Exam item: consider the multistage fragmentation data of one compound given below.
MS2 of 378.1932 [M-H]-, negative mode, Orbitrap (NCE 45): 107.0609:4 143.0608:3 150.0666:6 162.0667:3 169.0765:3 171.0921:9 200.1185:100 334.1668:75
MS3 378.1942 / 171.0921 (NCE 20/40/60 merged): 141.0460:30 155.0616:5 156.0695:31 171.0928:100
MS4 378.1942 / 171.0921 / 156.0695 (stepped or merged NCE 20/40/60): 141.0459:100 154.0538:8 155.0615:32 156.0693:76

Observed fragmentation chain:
C21H24N5O2-, minus C10H13N3O2 gives C11H11N2-, minus CH3 gives C10H8N2-
1. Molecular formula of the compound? C21H25N5O2
2. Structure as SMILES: CC1Cc2c(C(=O)N3CCC(c4c[nH]c5ncccc45)CC3)n[nH]c2C(C)O1
